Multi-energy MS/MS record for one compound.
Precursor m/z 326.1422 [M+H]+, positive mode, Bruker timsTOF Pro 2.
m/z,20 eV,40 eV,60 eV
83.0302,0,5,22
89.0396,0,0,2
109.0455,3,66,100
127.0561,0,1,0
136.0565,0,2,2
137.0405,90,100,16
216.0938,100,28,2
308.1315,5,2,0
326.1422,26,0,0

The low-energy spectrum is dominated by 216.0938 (C12H11FN3+), the high-energy spectrum by 109.0455 (C7H6F+).
Which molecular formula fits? C17H16FN5O
Structure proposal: Cc1cc(F)cc(C(=O)Nc2cc(C)nn2-c2ccc(C)nn2)c1
